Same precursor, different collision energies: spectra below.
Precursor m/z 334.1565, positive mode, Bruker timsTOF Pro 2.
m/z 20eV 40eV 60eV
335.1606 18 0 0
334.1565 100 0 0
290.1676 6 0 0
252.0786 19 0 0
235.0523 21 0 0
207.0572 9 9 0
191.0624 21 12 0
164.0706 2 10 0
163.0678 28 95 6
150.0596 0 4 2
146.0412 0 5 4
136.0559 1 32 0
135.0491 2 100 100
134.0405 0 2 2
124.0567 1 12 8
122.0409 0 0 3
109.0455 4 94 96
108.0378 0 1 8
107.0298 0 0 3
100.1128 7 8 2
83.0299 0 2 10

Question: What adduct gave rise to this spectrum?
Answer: [M+H]+
Question: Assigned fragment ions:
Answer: 252.0786 C11H11FN3O3+; 235.0523 C11H8FN2O3+; 191.0624 C10H8FN2O+; 163.0678 C9H8FN2+; 109.0455 C7H6F+
Question: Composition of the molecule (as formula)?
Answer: C17H20FN3O3
Question: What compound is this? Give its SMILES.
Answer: CC1CCCCN1C(=O)Cn1c(Cc2ccc(F)cc2)noc1=O
